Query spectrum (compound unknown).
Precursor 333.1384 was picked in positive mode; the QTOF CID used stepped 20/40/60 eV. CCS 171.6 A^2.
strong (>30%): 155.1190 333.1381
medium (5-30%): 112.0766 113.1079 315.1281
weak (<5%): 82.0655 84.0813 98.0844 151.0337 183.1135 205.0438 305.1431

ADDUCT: [M+H]+
NEUTRAL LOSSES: H2O (water) to 315.1281
FORMULA: C16H20N4O2S
SMILES: CC(C(=O)Nc1nc2ccccc2s1)N1CCC(=O)N(C)CC1
